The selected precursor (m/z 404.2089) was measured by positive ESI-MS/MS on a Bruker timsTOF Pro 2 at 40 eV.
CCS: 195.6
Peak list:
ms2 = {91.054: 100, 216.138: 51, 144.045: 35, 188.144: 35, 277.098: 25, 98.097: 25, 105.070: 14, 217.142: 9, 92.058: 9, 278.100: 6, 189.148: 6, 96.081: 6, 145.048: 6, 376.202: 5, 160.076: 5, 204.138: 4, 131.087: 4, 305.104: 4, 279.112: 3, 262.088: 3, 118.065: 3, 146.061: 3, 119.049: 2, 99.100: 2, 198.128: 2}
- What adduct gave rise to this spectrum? [M+H]+
- Molecular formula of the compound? C23H25N5O2
- Any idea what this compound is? N-{[4-(azepane-1-carbonyl)phenyl]methyl}-4-(1H-1,2,3-triazol-1-yl)benzamide
- What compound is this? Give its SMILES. O=C(NCc1ccc(C(=O)N2CCCCCC2)cc1)c1ccc(-n2ccnn2)cc1
